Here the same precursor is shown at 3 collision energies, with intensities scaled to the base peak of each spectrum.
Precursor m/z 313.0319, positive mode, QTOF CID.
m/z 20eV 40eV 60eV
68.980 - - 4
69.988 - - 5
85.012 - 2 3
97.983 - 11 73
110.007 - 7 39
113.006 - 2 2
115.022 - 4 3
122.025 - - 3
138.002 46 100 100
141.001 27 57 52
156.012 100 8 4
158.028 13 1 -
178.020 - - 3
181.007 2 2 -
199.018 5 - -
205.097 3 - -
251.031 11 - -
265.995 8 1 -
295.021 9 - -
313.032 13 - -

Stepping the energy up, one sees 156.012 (C6H6NO2S+) lose its lead to 138.002 (C6H4NOS+).
Q: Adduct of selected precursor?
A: [M+H]+
Q: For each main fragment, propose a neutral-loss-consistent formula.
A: 251.031 C11H11N2OS2+, 158.028 C6H8NO2S+, 156.012 C6H6NO2S+, 141.001 C6H5O2S+, 138.002 C6H4NOS+, 110.007 C5H4NS+, 97.983 C4H2OS+
Q: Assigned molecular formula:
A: C12H12N2O4S2
Q: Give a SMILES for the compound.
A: COc1csc(C(=O)NCCc2nc(C(=O)O)cs2)c1
Q: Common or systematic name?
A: 2-{2-[(4-methoxythiophen-2-yl)formamido]ethyl}-1,3-thiazole-4-carboxylic acid
